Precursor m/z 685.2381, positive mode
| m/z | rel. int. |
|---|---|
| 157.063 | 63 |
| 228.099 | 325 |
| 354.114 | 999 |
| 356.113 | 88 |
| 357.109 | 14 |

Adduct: [2M+Na]+
Formula: C18H21NO3S
Fragments: 354.114 C18H21NNaO3S+, 228.099 C12H15NNaO2+, 157.063 C9H10NaO+
Smiles: CCc1ccc(OCC(=O)NCCS(=O)c2ccccc2)cc1
Instrument: Bruker timsTOF Pro 2
Collision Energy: 40 eV
Ccs: 269.2
